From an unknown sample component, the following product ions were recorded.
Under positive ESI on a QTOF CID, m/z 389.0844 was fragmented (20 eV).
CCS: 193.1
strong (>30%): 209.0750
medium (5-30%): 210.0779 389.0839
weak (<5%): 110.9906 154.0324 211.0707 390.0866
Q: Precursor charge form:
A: [M+H]+
Q: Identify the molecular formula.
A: C18H17ClN4O2S
Q: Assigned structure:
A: O=C(c1cccs1)N1CCN(Cc2nnc(-c3ccccc3Cl)o2)CC1
Q: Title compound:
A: 1-{[5-(2-chlorophenyl)-1,3,4-oxadiazol-2-yl]methyl}-4-(thiophene-2-carbonyl)piperazine
